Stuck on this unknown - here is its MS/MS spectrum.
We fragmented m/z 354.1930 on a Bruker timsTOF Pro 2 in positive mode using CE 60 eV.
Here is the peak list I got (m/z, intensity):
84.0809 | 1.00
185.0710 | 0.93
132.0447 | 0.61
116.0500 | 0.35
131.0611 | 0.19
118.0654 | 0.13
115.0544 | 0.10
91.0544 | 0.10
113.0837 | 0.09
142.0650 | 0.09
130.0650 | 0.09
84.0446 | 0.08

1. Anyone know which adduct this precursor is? [M+H]+
2. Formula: C19H23N5O2
3. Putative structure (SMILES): Cc1nccn1Cc1cccc(-c2noc(C3CN(C)CC(C)O3)n2)c1
